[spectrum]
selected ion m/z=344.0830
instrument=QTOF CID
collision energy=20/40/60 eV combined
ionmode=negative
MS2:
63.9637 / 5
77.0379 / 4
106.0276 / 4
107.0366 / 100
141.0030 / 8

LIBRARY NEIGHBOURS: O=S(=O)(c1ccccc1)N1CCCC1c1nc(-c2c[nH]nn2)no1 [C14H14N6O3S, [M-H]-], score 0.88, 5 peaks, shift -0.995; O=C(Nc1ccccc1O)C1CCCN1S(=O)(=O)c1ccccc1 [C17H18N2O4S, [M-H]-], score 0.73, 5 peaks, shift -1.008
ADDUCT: [M-H]-
FORMULA: C15H15N5O3S
SMILES: O=S(=O)(c1ccccc1)N1CCCC1c1nc(-c2cc[nH]n2)no1
